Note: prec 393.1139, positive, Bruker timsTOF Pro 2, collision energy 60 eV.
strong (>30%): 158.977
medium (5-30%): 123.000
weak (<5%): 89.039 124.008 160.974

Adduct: [M+H]+
Formula: C20H22Cl2N2O2
Smiles: CC1(CN)CCN(C(=O)c2ccccc2OCc2ccc(Cl)cc2Cl)C1
Name: 1-(1-{2-[(2,4-dichlorophenyl)methoxy]benzoyl}-3-methylpyrrolidin-3-yl)methanamine
